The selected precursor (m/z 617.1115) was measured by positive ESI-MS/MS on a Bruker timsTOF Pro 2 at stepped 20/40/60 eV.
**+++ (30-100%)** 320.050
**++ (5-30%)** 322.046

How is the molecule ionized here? [2M+Na]+. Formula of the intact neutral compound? C12H15N3O2S2.
